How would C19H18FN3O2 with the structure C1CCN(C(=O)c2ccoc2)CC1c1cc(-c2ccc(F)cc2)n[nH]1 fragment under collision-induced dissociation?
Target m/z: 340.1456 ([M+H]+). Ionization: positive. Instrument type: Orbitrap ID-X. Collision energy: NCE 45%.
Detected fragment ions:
strong (>30%): 95.0126
medium (5-30%): 229.1137 244.1245
weak (<5%): 175.0668 272.1195 340.1457
